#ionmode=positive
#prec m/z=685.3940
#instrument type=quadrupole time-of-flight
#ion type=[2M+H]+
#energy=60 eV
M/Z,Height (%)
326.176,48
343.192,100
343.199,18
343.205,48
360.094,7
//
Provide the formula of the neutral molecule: C20H26N2O3. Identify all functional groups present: carboxylic acid, tertiary amine, benzene ring, indole, piperidine. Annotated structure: O=C(O)c1ccc2[nH]cc(C3CCN(CC4CCCOC4)CC3)c2c1.
